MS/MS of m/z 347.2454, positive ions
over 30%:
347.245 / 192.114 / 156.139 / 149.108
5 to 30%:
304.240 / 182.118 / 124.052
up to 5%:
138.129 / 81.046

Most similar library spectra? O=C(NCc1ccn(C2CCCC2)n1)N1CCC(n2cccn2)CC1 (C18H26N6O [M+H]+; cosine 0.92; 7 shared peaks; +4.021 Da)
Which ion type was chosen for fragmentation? [M+H]+
What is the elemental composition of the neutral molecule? C19H30N4O2
MS2 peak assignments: 192.114 C10H14N3O+; 182.118 C10H16NO2+; 156.139 C9H18NO+; 149.108 C9H13N2+; 124.052 C5H6N3O+; 81.046 C4H5N2+
Can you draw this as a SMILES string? O=C(NCc1ccn(C2CCCC2)n1)N1CCC(C2CCCO2)CC1
Name: N-[(1-cyclopentyl-1H-pyrazol-3-yl)methyl]-4-(oxolan-2-yl)piperidine-1-carboxamide
Instrument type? Bruker timsTOF Pro 2
Energy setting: 20 eV
CCS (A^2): 190.6
